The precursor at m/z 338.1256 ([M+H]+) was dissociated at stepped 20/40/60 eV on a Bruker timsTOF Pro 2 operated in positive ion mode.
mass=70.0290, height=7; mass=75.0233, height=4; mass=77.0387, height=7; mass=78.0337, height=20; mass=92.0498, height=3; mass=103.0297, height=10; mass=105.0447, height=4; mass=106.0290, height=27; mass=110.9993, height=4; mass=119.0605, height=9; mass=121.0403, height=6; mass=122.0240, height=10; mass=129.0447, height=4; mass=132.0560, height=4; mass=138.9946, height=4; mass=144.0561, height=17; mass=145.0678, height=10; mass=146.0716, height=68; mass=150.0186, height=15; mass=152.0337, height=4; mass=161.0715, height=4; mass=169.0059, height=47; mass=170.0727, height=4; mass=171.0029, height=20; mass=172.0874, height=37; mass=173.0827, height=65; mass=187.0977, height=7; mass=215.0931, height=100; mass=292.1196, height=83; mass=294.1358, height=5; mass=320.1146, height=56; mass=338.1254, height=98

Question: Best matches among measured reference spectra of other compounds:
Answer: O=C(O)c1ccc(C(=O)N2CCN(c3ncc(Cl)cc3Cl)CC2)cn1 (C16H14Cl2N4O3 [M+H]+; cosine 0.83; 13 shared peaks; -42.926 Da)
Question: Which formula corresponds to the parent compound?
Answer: C17H15N5O3
Question: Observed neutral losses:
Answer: H2O (water) to 320.1146; CH2O2 (formic acid (or H2O + CO)) to 292.1196
Question: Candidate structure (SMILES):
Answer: N#Cc1cccnc1N1CCN(C(=O)c2ccc(C(=O)O)nc2)CC1
